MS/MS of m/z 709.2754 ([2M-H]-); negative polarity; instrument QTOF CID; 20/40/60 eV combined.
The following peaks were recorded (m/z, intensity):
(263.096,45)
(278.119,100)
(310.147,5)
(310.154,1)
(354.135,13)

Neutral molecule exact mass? 355.1420
Give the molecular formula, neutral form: C20H21NO5
Top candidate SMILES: COc1cccc(OC)c1CC(=O)N1CCc2ccccc2C1C(=O)O
